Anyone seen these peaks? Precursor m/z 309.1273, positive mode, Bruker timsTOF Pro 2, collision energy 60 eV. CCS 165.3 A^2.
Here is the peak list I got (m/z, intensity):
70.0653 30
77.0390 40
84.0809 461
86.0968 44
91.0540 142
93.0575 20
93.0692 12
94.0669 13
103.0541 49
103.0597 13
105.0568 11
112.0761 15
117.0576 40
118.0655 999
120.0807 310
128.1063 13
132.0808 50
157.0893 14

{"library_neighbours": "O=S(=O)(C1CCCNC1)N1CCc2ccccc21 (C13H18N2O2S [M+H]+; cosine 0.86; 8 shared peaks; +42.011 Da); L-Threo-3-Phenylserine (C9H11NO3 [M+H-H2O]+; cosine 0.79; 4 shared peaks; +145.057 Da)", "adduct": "[M+H]+", "candidate_formulas": "C15H20N2O3S (+1.8 ppm), C20H17FO2 (-4.0 ppm), C7H16F4N6O3 (-6.4 ppm), C12H22Cl2N4O (+9.6 ppm); 42 CHNOPSFCl formulas within 10 ppm", "formula": "C15H20N2O3S", "fragments": "120.0807 C8H10N+; 118.0655 C8H8N+; 84.0809 C5H10N+", "smiles": "CC(=O)N1CCCC(S(=O)(=O)N2CCc3ccccc32)C1"}
